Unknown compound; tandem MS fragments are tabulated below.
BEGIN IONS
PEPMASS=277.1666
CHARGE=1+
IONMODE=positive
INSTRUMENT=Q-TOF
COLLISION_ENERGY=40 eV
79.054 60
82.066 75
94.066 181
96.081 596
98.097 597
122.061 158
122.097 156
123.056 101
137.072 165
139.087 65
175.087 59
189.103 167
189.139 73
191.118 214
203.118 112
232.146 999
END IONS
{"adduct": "[M+H]+", "formula": "C14H20N4O2", "smiles": "CC(=O)N1CCC(CNc2ccnc(C(N)=O)c2)CC1"}
